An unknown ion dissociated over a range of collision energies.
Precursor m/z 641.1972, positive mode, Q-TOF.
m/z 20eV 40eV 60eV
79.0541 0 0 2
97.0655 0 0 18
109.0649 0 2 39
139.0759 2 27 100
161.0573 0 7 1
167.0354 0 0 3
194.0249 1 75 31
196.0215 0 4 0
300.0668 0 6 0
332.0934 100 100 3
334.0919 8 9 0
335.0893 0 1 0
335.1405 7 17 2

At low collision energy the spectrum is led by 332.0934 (C15H19NNaO4S+); at high energy, 139.0759 (C8H11O2+) takes over.
Which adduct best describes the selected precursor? [2M+Na]+
Fragment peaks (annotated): 332.0934 C15H19NNaO4S+; 194.0249 C7H9NNaO2S+; 139.0759 C8H11O2+; 109.0649 C7H9O+; 97.0655 C6H9O+
Empirical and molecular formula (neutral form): C15H19NO4S
Q: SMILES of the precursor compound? COCC(NS(=O)(=O)c1ccc(C)cc1)c1ccc(C)o1
